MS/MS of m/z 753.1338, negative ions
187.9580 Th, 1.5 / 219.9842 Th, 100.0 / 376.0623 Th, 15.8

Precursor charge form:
[2M-H]-
Best-fit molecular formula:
C15H20ClNO6S
Main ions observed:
376.0623 C15H19ClNO6S-, 219.9842 C7H7ClNO3S-
Predicted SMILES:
COc1cc(Cl)ccc1S(=O)(=O)NCC(C(=O)O)C1CCOCC1
Instrument:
Bruker timsTOF Pro 2
CE:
60 eV
CCS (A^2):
255.4
